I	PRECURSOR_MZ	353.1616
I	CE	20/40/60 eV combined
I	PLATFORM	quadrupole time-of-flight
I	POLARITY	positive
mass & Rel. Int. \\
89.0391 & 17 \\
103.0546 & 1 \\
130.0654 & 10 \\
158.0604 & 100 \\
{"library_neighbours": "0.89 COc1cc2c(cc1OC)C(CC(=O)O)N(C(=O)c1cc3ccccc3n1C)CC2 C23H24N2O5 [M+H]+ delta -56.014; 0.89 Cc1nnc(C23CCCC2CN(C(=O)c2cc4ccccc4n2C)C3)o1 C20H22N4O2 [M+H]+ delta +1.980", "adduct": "[M+H]+", "formula": "C19H20N4O3", "smiles": "C1C2COCC2(c2nnc(C)o2)CN1C(=O)c1cc2ccccc2n1C"}
